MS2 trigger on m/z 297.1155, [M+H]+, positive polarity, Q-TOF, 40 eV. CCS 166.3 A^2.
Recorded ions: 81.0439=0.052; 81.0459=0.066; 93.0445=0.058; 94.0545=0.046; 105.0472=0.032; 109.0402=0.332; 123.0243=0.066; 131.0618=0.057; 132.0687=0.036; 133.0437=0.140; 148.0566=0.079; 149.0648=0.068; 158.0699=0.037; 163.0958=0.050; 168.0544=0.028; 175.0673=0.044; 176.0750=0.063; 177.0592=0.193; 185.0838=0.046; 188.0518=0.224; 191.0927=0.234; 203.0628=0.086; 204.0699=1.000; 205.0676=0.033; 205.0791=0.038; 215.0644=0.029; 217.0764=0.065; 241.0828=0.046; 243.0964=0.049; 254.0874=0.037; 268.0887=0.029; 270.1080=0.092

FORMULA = C16H13FN4O
NAME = 5-(4-fluorophenoxy)-N-[(pyrimidin-5-yl)methyl]pyridin-2-amine
SMILES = Fc1ccc(Oc2ccc(NCc3cncnc3)nc2)cc1
